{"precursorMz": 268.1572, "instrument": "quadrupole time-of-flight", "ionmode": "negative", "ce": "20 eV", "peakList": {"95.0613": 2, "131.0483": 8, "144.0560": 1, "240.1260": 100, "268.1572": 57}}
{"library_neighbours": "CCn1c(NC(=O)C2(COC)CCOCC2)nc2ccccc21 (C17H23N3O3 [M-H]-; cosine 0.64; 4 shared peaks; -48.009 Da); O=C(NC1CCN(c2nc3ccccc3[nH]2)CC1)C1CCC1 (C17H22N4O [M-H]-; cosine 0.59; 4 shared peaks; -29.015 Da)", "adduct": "[M-H]-", "neutral_mass": "269.1640", "candidate_formulas": "C15H19N5 (+1.6 ppm), C14H24ClN3 (-5.2 ppm), C14H23NO4 (+6.6 ppm), C12H25F2NOS (+7.4 ppm), C10H25FN3O2P (-8.8 ppm); 11 CHNOPSFCl formulas within 10 ppm", "formula": "C15H19N5", "neutral_losses": "C2H4 (ethylene) to 240.1260", "smiles": "CCn1c(NCc2cc(C)nn2C)nc2ccccc21", "name": "N-[(1,3-dimethyl-1H-pyrazol-5-yl)methyl]-1-ethyl-1H-1,3-benzodiazol-2-amine"}
